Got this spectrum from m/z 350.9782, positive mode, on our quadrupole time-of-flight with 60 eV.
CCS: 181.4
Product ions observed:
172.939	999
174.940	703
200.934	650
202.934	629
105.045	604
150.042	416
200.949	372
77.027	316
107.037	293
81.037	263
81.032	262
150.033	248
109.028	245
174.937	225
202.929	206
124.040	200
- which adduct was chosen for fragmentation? [M+H]+
- Monoisotopic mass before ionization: 349.9702
- What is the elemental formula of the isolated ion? C14H9BrFN2O3+
- Fragment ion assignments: 172.939 C6H3BrF+; 150.042 C7H6N2O2+; 105.045 C6H5N2+
- Composition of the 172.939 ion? C6H3BrF+
- To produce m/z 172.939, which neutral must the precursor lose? C8H6N2O3
- Assigned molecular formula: C14H8BrFN2O3
- How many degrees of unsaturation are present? 11
- What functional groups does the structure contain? amide, benzene ring, aryl fluoride, aryl bromide
- Give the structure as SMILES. O=C(Nc1ccc2oc(=O)[nH]c2c1)c1cc(F)cc(Br)c1
